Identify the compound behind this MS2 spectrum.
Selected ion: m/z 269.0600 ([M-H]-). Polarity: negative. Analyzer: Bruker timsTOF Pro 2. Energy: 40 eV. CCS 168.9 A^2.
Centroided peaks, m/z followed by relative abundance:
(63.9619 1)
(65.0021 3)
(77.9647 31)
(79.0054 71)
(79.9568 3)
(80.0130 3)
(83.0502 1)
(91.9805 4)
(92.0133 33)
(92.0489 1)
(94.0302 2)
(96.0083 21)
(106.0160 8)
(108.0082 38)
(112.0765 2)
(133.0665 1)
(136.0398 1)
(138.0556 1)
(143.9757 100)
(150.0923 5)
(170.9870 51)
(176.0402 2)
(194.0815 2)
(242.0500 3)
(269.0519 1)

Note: [M-H]- assumed; M = 269.0600 + 1.0073 = 270.0673 Da.
38 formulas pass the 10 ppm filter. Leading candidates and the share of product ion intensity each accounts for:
C11H14N2O4S -0.6 ppm, 96%
C10H12FN4O2P -3.4 ppm, 87%
C11H12ClFN4O -4.0 ppm, 86%
Checked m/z 77.9647 again - fits NO2S- under C11H14N2O4S, nothing fits under C10H12FN4O2P.
C11H14N2O4S accounts for the largest share of fragment intensity and is selected (-0.6 ppm, RDBE 6).
Given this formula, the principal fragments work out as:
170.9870 C5H3N2O3S-, loss of C6H10O
143.9757 C4H2NO3S-, loss of C7H11NO
92.0133 C5H2NO-, loss of C6H11NO3S
91.9805 CH2NO2S-, loss of C10H11NO2
77.9647 NO2S-, loss of C11H13NO2
65.0021 C4HO-, loss of C7H12N2O3S
Q: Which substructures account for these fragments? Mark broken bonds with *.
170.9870 *NS(=O)(=O)c1ccc(C#N)o1
143.9757 *NS(=O)(=O)c1ccc(*)o1
92.0133 *c1ccc(C#N)o1
91.9805 *CNS(*)(=O)=O
Note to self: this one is N#Cc1ccc(S(=O)(=O)NCC2(O)CCCC2)o1, C11H14N2O4S.
